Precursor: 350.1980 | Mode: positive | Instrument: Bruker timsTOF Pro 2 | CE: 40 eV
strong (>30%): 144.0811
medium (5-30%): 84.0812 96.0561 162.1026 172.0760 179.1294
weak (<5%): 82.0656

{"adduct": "[M+H]+", "candidate_formulas": "C20H23N5O (+1.3 ppm), C20H31NS2 (+2.7 ppm), C14H28ClN5O3 (+7.6 ppm), C12H24FN7O4 (+9.6 ppm); 30 CHNOPSFCl formulas within 10 ppm", "formula": "C20H23N5O", "diagnostic_ions": "84.0812 = tetrahydropyridinium (piperidine type)", "smiles": "Cc1cccc2[nH]cc(CC(=O)N3CCC(Nc4cccnn4)CC3)c12"}
